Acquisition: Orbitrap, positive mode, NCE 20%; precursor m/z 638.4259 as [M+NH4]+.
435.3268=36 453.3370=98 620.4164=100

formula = C35H56O9
fragments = 453.3370 C30H45O3+, 435.3268 C30H43O2+
groups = alcohol, glycoside, steroid-type tetracycle
smiles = CC(C)(O)C1OC23OC1CC(C)C2C1(C)CCC24CC25CCC(OC2OCC(O)C(O)C2O)C(C)(C)C5CCC4C1(C)C3O
name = Cimigenol 3-O-beta-D-xylopyranoside
